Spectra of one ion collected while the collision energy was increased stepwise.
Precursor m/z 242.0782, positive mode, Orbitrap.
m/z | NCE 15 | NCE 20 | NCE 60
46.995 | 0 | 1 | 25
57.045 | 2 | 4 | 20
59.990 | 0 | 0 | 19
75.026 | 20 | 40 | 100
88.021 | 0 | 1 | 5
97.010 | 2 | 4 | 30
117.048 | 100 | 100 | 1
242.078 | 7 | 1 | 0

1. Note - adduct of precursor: [M+H]+
2. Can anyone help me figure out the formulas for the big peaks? 117.048 C4H9N2S+; 97.010 C5H5S+; 59.990 CH2NS+; 57.045 C2H5N2+; 46.995 CH3S+
3. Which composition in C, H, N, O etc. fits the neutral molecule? C10H15N3S2
4. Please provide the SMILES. CCSC1=NCN(Cc2cccs2)CN1
